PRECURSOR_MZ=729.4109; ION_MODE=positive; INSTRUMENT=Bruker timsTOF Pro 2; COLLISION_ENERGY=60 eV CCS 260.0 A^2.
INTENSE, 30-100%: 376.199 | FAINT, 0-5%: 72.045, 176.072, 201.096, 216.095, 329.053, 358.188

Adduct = [2M+Na]+
Formula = C21H27N3O2
Smiles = Cc1ccc(NC(=O)CN(C)C(=O)CNc2ccccc2C(C)C)cc1
